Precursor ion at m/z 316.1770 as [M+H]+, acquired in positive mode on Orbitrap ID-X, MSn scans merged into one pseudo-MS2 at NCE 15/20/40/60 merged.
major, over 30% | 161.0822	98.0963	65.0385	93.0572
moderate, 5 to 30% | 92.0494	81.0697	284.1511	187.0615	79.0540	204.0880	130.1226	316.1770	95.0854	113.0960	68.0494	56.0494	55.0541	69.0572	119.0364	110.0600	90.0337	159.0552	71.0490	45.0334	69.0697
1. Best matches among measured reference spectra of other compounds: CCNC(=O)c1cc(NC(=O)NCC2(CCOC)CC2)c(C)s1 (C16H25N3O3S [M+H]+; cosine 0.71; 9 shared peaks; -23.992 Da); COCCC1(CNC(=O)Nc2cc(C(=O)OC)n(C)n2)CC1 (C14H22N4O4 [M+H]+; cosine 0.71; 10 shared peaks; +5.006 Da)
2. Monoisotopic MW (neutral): 315.1695
3. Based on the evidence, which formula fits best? C16H21N5O2
4. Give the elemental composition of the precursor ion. C16H22N5O2+
5. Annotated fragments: 284.1511 C15H18N5O+, 187.0615 C9H7N4O+, 161.0822 C8H9N4+, 98.0963 C6H12N+, 93.0572 C6H7N+, 92.0494 C6H6N+, 81.0697 C6H9+, 65.0385 C5H5+
6. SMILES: COCCC1(CNC(=O)Nc2cccc(-n3ccnn3)c2)CC1
